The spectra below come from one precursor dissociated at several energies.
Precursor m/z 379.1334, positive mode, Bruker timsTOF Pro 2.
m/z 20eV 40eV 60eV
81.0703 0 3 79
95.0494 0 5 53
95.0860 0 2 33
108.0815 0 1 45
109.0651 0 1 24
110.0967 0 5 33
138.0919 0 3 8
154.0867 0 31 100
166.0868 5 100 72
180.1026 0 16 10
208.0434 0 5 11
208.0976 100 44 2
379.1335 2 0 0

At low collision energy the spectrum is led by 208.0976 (C11H14NO3+); at high energy, 154.0867 (C8H12NO2+) takes over.
What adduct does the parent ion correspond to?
[M+H]+
Exercise: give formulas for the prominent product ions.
208.0976 C11H14NO3+, 208.0434 C10H10NO2S+, 180.1026 C10H14NO2+, 166.0868 C9H12NO2+, 154.0867 C8H12NO2+, 110.0967 C7H12N+, 109.0651 C7H9O+, 108.0815 C7H10N+
Anyone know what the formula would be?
C18H22N2O5S
Proposed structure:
CS(=O)(=O)c1cccc(NC(=O)CCN2C(=O)C3CCCCC3C2=O)c1
